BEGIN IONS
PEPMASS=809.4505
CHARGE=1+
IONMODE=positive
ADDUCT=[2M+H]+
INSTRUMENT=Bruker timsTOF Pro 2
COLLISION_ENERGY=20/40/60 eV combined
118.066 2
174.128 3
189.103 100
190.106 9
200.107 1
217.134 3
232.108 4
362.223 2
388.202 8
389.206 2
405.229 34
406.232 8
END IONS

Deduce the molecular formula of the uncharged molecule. C24H28N4O2. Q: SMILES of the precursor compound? CC(NC(=O)c1cc2cc(C(C)(C)C)ccc2[nH]1)c1cccc(N2CCNC2=O)c1.
